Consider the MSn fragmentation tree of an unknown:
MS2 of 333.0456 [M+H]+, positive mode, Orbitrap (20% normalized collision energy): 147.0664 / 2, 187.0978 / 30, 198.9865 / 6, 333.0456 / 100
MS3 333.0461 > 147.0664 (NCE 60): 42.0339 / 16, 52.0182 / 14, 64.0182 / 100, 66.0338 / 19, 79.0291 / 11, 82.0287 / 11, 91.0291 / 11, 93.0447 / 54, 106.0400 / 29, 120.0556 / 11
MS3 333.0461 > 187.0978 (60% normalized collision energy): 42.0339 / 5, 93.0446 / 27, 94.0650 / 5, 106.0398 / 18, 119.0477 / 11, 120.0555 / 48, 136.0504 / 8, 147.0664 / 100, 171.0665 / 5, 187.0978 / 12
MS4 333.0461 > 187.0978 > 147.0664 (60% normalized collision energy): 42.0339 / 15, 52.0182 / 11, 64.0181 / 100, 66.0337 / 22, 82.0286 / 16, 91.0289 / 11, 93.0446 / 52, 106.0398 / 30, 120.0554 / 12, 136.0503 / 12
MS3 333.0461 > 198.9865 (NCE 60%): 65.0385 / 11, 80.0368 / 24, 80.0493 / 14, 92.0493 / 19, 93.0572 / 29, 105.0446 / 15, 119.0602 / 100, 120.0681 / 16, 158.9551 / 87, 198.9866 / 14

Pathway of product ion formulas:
C13H14BrN6+ -(C6H7BrN2)-> C7H7N4+
C13H14BrN6+ -(C3H3BrN2)-> C10H11N4+ -(C3H4)-> C7H7N4+
C13H14BrN6+ -(C6H6N4)-> C7H8BrN2+
1. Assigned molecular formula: C13H13BrN6
2. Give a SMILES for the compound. Brc1cnn(CC2CN(c3nccn4nccc34)C2)c1
